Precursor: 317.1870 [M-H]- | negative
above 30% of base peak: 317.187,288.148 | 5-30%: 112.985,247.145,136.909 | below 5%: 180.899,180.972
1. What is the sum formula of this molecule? C18H26N2O3
2. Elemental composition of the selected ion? C18H25N2O3-
3. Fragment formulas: 288.148 C16H20N2O3-, 247.145 C14H19N2O2-
4. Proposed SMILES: CCCC(=O)N1CCC(C(=O)Nc2ccc(OCC)cc2)CC1
5. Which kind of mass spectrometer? Orbitrap ID-X
6. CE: 20% (normalized)
